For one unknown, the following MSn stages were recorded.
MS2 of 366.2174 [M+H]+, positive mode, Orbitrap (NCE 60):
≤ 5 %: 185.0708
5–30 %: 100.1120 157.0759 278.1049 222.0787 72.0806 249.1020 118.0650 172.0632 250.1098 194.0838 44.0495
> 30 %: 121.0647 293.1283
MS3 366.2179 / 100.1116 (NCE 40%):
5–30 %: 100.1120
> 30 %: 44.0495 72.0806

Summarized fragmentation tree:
C22H28N3O2+, minus C16H14N2O2 gives C6H14N+
{"formula": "C22H27N3O2", "name": "Caroverine", "smiles": "CCN(CC)CCn1c(=O)c(Cc2ccc(OC)cc2)nc2ccccc21"}
